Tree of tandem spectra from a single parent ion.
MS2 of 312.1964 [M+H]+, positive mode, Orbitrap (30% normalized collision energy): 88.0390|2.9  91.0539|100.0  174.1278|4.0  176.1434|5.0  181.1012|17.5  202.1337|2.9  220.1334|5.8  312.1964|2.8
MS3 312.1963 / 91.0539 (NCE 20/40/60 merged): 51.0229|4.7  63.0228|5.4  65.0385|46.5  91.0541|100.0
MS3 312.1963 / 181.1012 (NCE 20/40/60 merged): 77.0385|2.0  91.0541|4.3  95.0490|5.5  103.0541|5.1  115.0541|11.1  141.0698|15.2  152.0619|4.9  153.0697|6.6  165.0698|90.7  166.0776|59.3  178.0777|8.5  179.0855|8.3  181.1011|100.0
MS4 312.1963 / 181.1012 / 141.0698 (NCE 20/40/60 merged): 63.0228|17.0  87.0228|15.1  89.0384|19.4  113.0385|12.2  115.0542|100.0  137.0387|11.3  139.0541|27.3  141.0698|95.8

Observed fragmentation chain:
C20H26NO2+, minus C13H19NO2 gives C7H7+
C20H26NO2+, minus C6H13NO2 gives C14H13+, minus C3H4 gives C11H9+
{"formula": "C20H25NO2", "smiles": "CC(C)CC(C(=O)O)N(Cc1ccccc1)Cc1ccccc1", "name": "N,N-dibenzylleucine"}
